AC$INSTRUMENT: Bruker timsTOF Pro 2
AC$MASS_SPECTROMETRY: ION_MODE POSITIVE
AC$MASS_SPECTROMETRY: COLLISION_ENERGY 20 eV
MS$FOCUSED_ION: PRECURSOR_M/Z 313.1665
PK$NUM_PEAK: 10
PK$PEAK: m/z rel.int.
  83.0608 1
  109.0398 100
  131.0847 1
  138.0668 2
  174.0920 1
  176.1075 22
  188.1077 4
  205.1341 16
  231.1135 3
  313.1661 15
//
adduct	[M+H]+
formula	C17H20N4O2
smiles	Cc1[nH]ncc1C(=O)NCC1CC(=O)N(C)C1c1ccccc1
